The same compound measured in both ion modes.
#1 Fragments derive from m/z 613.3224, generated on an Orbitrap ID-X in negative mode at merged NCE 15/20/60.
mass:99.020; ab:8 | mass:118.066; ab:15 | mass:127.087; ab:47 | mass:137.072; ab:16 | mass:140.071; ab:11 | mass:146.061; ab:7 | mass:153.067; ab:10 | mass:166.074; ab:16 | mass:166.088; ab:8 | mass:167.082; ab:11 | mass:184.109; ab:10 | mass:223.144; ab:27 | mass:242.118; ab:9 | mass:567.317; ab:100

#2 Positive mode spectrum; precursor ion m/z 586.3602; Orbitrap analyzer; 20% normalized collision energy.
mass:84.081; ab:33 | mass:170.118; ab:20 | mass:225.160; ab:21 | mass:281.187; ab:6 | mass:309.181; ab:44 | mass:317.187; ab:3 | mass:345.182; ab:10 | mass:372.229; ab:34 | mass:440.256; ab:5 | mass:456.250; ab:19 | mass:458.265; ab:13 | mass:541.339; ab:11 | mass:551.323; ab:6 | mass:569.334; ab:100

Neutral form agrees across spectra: 568.3242 from 613.3224 as [M+HCOO]-, 568.3264 from 586.3602 as [M+NH4]+.
{"formula": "C31H44N4O6", "fragments": "from the [M+HCOO]- precursor, 567.317 C31H43N4O6-", "smiles": "CC(C)CC1NC(=O)C(Cc2ccccc2)NC(=O)C(CCCCCC(=O)C2CO2)NC(=O)C2CCCCN2C1=O"}
